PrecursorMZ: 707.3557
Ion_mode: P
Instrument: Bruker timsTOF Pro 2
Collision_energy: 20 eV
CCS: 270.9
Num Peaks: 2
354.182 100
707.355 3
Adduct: [2M+H]+
Formula: C20H23N3O3
Fragments: 354.182 C20H24N3O3+
